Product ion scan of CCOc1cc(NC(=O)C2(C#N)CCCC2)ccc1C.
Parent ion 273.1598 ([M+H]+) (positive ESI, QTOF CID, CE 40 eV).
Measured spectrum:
77.0387	17	C6H5+
79.0546	20	C6H7+
94.0651	20	C6H8N+
96.0812	54	C6H10N+
107.0495	21	C7H7O+
122.0605	36	C7H8NO+
124.0759	18	C7H10NO+
149.0714	29
162.0556	16	C9H8NO2+
190.1235	19	C12H16NO+
200.1072	54	C13H14NO+
203.0822	100	C11H11N2O2+
Ion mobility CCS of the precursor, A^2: 171.3
